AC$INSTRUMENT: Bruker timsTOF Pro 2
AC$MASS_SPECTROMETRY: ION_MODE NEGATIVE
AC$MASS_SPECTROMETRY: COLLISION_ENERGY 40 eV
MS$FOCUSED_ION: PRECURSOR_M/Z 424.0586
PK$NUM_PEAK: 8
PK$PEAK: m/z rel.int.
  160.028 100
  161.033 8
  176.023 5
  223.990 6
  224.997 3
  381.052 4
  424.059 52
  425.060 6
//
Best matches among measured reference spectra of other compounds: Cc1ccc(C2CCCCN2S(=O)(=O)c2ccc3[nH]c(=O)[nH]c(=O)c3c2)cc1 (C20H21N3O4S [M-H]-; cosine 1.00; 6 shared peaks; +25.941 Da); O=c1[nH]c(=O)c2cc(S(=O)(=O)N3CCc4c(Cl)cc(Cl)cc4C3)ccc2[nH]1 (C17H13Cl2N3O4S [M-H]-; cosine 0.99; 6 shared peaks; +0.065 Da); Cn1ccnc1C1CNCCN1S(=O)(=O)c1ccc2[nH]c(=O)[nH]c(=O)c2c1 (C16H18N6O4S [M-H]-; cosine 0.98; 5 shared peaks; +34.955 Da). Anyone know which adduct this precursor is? [M-H]-. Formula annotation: C18H14F3N3O4S. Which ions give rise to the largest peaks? 224.997 C8H5N2O4S-, 160.028 C8H4N2O2-. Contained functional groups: sulfonamide; benzene ring; pyrimidine; trifluoromethyl. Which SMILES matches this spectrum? c1cc(S(=O)(=O)N2CCc3ccc(C(F)(F)F)cc3C2)cc2c(=O)[nH]c(=O)[nH]c12. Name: 6-{[7-(trifluoromethyl)-1,2,3,4-tetrahydroisoquinolin-2-yl]sulfonyl}-1,2,3,4-tetrahydroquinazoline-2,4-dione.
